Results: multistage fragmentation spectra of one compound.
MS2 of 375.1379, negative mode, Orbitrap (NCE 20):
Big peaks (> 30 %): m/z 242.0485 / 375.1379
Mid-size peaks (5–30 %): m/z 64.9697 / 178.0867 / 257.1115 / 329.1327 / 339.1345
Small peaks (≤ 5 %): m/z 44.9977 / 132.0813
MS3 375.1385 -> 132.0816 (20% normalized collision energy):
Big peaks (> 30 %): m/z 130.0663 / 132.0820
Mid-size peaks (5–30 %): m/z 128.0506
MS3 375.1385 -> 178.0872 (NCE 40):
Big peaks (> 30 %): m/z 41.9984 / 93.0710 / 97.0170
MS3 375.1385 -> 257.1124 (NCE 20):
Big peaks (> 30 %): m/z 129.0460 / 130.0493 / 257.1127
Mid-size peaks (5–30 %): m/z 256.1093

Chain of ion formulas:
C19H23N2O4S- -(C10H13NO4S)-> C9H10N-
C19H23N2O4S- -(C9H11NO2S)-> C10H12NO2-
1. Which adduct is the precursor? [M-H]-
2. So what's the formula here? C19H24N2O4S
3. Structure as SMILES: C(=O)(CNC(=O)C1CC12CCS(=O)(=O)CC2)N1CCCc2ccccc21
